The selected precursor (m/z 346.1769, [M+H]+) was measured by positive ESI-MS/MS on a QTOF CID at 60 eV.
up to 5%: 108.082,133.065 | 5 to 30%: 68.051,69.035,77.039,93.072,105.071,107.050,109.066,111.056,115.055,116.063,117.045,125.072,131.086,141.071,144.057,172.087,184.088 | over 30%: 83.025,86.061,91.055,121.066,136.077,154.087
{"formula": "C18H23N3O4", "smiles": "Cc1cccc(OCCCC(=O)N2CC(O)CC2c2nc(C)no2)c1"}
